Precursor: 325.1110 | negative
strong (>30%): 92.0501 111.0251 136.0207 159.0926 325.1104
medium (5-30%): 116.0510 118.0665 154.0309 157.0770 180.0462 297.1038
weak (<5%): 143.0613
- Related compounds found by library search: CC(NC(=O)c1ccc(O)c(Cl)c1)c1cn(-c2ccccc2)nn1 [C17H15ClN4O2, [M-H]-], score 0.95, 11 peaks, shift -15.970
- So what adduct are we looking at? [M-H]-
- Proposed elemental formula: C17H15FN4O2
- Parent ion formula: C17H14FN4O2-
- Major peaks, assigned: 180.0462 C9H7FNO2-, 157.0770 C10H9N2-, 154.0309 C7H5FNO2-, 136.0207 C7H3FNO-, 118.0665 C8H8N-, 116.0510 C8H6N-, 111.0251 C6H4FO-, 92.0501 C6H6N-
- Canonical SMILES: CC(NC(=O)c1ccc(O)cc1F)c1cn(-c2ccccc2)nn1
- Instrument: Bruker timsTOF Pro 2
- Which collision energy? stepped 20/40/60 eV
- Collision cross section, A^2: 184.3
